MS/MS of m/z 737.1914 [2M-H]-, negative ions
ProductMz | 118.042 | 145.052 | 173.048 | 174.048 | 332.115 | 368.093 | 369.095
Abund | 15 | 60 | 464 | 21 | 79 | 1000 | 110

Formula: C18H16ClN5O2
Fragments: 332.115 C18H14N5O2-, 145.052 C7H5N4-
Smiles: O=C(NCc1nc2cccnc2[nH]1)c1cc(N2CCCC2=O)ccc1Cl
Instrument: Bruker timsTOF Pro 2
Collision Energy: 60 eV
Ccs: 246.0
